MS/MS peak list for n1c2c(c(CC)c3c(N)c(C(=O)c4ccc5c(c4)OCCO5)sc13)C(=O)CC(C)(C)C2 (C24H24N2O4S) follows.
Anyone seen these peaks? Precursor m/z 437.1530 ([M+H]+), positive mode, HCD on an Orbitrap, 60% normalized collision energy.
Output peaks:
s (above 30% of base peak):
163.0388	301.1011
m (5-30%):
163.0748	189.0481	217.0432	245.0380	255.0952	273.1059	363.1169	381.1282	437.1546
w (below 5%):
79.0209	246.0947	258.0826	283.0907	307.0546	325.0648	353.0949	353.1335	421.1233
